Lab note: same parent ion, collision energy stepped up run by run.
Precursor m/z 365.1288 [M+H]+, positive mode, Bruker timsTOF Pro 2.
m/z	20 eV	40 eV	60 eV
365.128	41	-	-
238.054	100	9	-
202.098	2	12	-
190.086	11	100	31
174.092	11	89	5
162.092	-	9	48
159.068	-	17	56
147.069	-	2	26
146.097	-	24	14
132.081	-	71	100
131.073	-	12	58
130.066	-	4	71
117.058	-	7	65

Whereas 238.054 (C11H12NO3S+) is the most intense fragment under gentle conditions, 132.081 (C9H10N+) prevails under harsh ones.
Q: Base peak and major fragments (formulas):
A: 238.054 C11H12NO3S+; 174.092 C11H12NO+; 162.092 C10H12NO+; 146.097 C10H12N+; 132.081 C9H10N+; 131.073 C9H9N+; 130.066 C9H8N+; 117.058 C8H7N+
Q: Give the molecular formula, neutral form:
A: C16H20N4O4S
Q: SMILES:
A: CC(C)c1nnc(NS(=O)(=O)c2ccc3c(c2)C(C)(C)CC(=O)N3)o1
